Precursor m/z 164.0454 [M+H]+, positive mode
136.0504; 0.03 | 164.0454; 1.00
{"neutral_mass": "163.0382", "candidate_formulas": "C7H5N3O2 (-0.3 ppm)", "formula": "C7H5N3O2", "name": "IMIDAZO[1,2-A]PYRIMIDINE-6-CARBOXYLIC ACID", "smiles": "O=C(O)c1cnc2nccn2c1", "instrument": "Orbitrap ID-X", "collision_energy": "NCE 20"}
